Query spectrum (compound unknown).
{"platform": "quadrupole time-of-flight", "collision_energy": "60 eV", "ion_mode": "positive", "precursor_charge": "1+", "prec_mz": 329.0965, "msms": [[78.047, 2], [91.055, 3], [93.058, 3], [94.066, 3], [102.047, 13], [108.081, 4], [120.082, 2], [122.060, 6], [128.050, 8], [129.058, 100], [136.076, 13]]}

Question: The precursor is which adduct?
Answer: [M+H]+
Question: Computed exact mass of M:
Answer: 328.0882
Question: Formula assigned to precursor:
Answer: C17H17N2O3S+
Question: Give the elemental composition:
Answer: C17H16N2O3S
Question: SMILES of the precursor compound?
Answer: Cc1ccc(NS(=O)(=O)c2cccc3ncccc23)c(C)c1O
Question: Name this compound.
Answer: N-(3-hydroxy-2,4-dimethylphenyl)quinoline-5-sulfonamide
